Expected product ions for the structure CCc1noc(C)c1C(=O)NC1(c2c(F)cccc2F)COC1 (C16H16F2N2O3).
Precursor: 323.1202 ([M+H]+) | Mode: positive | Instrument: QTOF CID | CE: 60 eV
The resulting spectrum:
strong (>30%): 101.0389 127.0357 121.0451
medium (5-30%): 75.0237 119.0295 109.0448 68.0139 67.0299
